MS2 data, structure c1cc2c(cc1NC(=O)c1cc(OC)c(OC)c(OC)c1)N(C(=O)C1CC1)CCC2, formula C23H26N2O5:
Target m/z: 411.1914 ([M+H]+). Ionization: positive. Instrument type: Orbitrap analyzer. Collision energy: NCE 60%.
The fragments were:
69.033  0.07, 109.065  0.06, 124.052  0.08, 132.080  0.07, 139.075  0.12, 147.055  0.06, 152.047  0.16, 154.062  0.37, 167.070  0.13, 175.086  0.09, 187.086  0.07, 195.065  1.00
